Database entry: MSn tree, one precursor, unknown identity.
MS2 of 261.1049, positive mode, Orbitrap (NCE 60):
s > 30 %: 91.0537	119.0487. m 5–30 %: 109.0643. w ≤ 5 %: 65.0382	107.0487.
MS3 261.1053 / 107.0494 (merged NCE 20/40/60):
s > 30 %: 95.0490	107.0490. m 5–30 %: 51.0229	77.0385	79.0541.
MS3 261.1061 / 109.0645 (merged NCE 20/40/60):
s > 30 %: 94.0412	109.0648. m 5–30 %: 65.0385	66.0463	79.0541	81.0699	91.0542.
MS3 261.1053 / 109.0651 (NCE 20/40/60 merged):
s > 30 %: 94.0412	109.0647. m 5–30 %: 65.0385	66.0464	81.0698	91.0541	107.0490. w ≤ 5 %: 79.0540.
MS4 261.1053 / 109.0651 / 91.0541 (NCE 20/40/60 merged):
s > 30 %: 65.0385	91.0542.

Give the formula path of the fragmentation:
C14H17N2OS+, minus C7H10N2S gives C7H7O+
Which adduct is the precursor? [M+H]+. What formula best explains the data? C14H16N2OS. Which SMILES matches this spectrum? Cc1ccccc1C(=O)Nc1ncc(C(C)C)s1.
